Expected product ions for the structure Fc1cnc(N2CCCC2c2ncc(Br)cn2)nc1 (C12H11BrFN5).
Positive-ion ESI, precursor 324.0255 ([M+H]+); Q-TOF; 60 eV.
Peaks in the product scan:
peak_mz & INTENSITY & Annotation \\
77.014 & 0.08 & C4HN2+ \\
78.035 & 0.08 &  \\
97.020 & 0.58 & C4H2FN2+ \\
99.036 & 0.39 & C4H4FN2+ \\
117.045 & 0.12 & C7H5N2+ \\
119.061 & 0.07 & C7H7N2+ \\
124.031 & 0.21 & C5H3FN3+ \\
126.047 & 1.00 & C5H5FN3+ \\
131.061 & 0.23 & C8H7N2+ \\
132.068 & 0.14 &  \\
151.055 & 0.20 &  \\
152.061 & 0.14 & C7H7FN3+ \\
158.956 & 0.14 & C4H4BrN2+ \\
164.062 & 0.12 & C8H7FN3+ \\
166.078 & 0.82 & C8H9FN3+ \\
195.963 & 0.39 &  \\
198.987 & 0.06 & C7H8BrN2+ \\
208.972 & 0.08 & C8H6BrN2+ \\
210.987 & 0.06 & C8H8BrN2+ \\
CCS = 159.3
